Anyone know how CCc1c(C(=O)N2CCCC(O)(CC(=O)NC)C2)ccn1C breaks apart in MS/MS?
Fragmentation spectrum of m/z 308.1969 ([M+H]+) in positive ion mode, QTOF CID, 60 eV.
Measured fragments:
s (above 30% of base peak) | 93.058 [C6H7N+] 108.081 [C7H10N+] 121.053 [C7H7NO+] 136.076 [C8H10NO+]
m (5-30%) | 92.050 [C6H6N+]
w (below 5%) | 80.050 [C5H6N+] 96.082 [C6H10N+] 106.066 [C7H8N+] 107.074 [C7H9N+] 108.045 [C6H6NO+]
Ion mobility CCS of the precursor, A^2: 171.9
